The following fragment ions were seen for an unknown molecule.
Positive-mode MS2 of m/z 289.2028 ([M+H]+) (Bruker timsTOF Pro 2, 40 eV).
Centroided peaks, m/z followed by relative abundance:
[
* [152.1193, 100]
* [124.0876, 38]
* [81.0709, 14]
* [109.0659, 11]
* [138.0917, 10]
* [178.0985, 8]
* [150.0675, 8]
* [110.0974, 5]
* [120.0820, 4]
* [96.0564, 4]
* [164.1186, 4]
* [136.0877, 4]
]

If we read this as [M+H]+, the neutral should be 289.2028 - 1.0073 = 288.1955 Da.
10 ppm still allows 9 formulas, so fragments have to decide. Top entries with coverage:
C16H24N4O +1.8 ppm, 100%
C13H25FN4O2 -2.2 ppm, 86%
C9H21FN10 +7.1 ppm, 91%
C13H28N4OS -9.9 ppm, 86%
Unlike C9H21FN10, C16H24N4O can explain m/z 109.0659, namely as C7H9O+.
Taking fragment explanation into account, C16H24N4O ranks highest (+1.8 ppm; RDBE 7).
Identify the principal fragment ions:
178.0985 C9H12N3O+, loss of C7H13N
152.1193 C8H14N3+, loss of C8H11NO
150.0675 C7H8N3O+, loss of C9H17N
138.0917 C8H12NO+, loss of C8H13N3
124.0876 C6H10N3+, loss of C10H15NO
109.0659 C7H9O+, loss of C9H16N4
81.0709 C6H9+, loss of C10H16N4O
Substructures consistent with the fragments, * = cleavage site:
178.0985 *C(=O)Nc1cc(C2CC2)n(CC)n1
152.1193 *Nc1cc(C2CC2)n(CC)n1
150.0675 *C(=O)Nc1cc(C2CC2)n(*)n1
138.0917 *C(=O)C1CC12CCNCC2
Match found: C16H24N4O / CCn1nc(NC(=O)C2CC23CCNCC3)cc1C1CC1
